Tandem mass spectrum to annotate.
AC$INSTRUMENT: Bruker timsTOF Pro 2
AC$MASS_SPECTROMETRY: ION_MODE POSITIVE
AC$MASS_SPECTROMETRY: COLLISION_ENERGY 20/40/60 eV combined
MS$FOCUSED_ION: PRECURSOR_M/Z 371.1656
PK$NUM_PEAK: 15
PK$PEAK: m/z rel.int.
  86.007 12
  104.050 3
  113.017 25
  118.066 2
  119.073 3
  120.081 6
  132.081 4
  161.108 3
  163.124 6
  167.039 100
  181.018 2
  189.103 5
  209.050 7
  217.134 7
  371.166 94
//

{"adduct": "[M+H]+", "formula": "C18H22N6OS", "smiles": "Cc1cn2nc(NCCC(=O)N3CCN(c4ccccc4)CC3)sc2n1"}
